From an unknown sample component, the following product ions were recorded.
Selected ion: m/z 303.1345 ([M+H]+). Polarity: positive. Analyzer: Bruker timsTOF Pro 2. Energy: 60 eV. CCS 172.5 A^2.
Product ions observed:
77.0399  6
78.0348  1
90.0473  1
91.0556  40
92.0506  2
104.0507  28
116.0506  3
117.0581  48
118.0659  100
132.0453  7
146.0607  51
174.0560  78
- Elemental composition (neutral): C16H18N2O4
- Putative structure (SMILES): O=C1CCc2cc(C(=O)N3CCCC(C(=O)O)C3)ccc2N1
- Putative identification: 1-(2-oxo-1,2,3,4-tetrahydroquinoline-6-carbonyl)piperidine-3-carboxylic acid
